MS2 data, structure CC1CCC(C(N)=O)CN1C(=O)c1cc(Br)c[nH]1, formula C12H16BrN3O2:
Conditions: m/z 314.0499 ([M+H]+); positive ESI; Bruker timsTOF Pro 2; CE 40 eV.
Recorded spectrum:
126.092	100
171.940	95
143.119	87
98.097	50
114.092	35
143.945	19
81.071	18
109.066	14
Collision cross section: 162.1
